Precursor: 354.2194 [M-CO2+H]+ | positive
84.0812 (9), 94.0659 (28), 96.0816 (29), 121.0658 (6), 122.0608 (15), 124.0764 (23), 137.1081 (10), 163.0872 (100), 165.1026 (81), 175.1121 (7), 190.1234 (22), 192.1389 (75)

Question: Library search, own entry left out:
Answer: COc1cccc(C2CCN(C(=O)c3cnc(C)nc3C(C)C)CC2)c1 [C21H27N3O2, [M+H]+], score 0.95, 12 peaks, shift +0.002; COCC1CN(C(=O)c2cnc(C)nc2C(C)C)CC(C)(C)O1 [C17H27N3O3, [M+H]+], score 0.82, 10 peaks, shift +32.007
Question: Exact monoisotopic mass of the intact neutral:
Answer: 397.2035
Question: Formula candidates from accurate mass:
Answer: C19H31N3O4S (-4.0 ppm), C12H31N9O2S2 (-5.7 ppm), C24H28FNO3 (-8.5 ppm); 69 CHNOPSFCl formulas within 10 ppm
Question: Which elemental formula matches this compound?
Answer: C19H31N3O4S
Question: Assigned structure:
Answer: COC1CCCN(C(=O)NCc2ccc(CS(=O)(=O)NC(C)C)cc2)CC1
Question: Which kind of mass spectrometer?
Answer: Bruker timsTOF Pro 2
Question: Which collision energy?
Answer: 40 eV
Question: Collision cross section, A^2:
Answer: 195.7
